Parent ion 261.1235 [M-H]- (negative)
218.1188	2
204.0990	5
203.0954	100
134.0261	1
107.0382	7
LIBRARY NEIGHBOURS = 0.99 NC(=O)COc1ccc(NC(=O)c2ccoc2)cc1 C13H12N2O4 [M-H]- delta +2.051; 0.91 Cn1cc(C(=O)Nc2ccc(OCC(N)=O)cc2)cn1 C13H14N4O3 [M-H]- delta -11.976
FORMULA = C14H18N2O3
PRECURSOR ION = C14H17N2O3-
FRAGMENTS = 203.0954 C12H13NO2-; 107.0382 C6H5NO-
RDBE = 7
SMILES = CC1(C)CC1C(=O)Nc1ccc(OCC(N)=O)cc1
INSTRUMENT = Bruker timsTOF Pro 2
COLLISION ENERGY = 20 eV
CCS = 170.6
